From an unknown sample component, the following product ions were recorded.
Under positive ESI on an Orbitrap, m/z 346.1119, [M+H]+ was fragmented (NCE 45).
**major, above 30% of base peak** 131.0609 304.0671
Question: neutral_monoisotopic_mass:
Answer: 345.1044
Question: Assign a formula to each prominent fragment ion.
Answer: 131.0609 C8H7N2+
Question: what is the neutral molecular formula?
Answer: C18H17ClFN3O
Question: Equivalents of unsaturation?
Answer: 11
Question: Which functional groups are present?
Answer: amide; benzene ring; imidazole; aryl fluoride; aryl chloride
Question: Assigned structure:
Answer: CC(C)n1cnc2cc(CNC(=O)c3c(F)cccc3Cl)ccc21
Question: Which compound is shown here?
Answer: 2-CHLORO-6-FLUORO-N-{[1-(PROPAN-2-YL)-1H-1,3-BENZODIAZOL-5-YL]METHYL}BENZAMIDE
